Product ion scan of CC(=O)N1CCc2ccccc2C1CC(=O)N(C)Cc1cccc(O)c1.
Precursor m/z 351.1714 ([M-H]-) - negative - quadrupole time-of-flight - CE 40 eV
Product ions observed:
mz[178.087]=100
mz[292.135]=51
mz[107.050]=27
mz[280.135]=26
mz[188.108]=24
mz[136.077]=23
mz[160.076]=21
mz[134.060]=14
CCS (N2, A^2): 184.7
